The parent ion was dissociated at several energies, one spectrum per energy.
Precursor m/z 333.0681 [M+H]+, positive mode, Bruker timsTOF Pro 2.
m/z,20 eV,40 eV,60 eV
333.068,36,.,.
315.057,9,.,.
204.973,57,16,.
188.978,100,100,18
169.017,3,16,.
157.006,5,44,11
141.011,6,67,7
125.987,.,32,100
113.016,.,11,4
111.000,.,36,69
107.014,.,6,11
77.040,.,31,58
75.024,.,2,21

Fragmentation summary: 204.973 C7H6ClO3S+, 188.978 C7H6ClO2S+, 157.006 C5H5N2O2S+, 141.011 C7H6ClO+, 111.000 C6H4Cl+, 77.040 C6H5+, 75.024 C6H3+
Identify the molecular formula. C13H17ClN2O4S
Q: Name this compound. 3-chloro-N-(4,4-dimethyl-2-oxopyrrolidin-3-yl)-4-methoxybenzene-1-sulfonamide
In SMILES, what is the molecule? c1cc(S(=O)(=O)NC2C(=O)NCC2(C)C)cc(Cl)c1OC
